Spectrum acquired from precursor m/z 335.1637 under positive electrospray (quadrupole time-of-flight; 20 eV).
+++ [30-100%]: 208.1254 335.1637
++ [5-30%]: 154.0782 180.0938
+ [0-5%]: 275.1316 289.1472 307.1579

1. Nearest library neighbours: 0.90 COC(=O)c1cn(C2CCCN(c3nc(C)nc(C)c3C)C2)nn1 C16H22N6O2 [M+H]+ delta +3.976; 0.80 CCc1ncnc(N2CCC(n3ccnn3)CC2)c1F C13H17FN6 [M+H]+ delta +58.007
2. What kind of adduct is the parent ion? [M+H]+
3. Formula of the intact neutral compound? C15H19FN6O2
4. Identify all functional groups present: ester, methoxy, piperidine, pyrimidine, aryl fluoride
5. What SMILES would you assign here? CCc1ncnc(N2CCCC(n3cc(C(=O)OC)nn3)C2)c1F
6. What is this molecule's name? methyl 1-[1-(6-ethyl-5-fluoropyrimidin-4-yl)piperidin-3-yl]-1H-1,2,3-triazole-4-carboxylate
